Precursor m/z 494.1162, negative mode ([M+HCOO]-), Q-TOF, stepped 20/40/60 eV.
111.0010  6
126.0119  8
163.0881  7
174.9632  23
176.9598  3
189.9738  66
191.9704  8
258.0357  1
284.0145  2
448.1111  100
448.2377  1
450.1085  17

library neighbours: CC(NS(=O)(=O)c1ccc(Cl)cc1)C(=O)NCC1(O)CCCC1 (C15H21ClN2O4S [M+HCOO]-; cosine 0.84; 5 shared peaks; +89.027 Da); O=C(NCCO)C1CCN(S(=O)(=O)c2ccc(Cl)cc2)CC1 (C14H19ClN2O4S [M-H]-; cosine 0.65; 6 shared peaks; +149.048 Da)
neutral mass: 449.1176
formula: C21H24ClN3O4S
smiles: O=C(CNC(=O)C1CCN(S(=O)(=O)c2ccc(Cl)cc2)CC1)NCc1ccccc1
